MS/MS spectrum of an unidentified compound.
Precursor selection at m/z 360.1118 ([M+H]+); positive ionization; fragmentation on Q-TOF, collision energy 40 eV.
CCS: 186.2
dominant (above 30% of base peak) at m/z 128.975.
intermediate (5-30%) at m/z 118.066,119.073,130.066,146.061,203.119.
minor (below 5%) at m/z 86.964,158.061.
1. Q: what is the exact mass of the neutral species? 359.1037
2. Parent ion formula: C18H19ClN3O3+
3. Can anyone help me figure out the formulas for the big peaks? 203.119 C12H15N2O+, 128.975 C5H2ClO2+, 118.066 C8H8N+
4. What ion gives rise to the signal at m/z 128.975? C5H2ClO2+
5. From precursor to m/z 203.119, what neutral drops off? C6H4ClNO2
6. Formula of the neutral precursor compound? C18H18ClN3O3
7. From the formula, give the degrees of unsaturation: 11
8. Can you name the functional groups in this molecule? amide, lactam, pyridine, furan, aryl chloride
9. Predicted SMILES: O=C(NCC1CC(=O)N(C2CC2)C1c1cccnc1)c1ccoc1Cl
10. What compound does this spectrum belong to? 2-chloro-N-{[(2R,3S)-1-cyclopropyl-5-oxo-2-(pyridin-3-yl)pyrrolidin-3-yl]methyl}furan-3-carboxamide
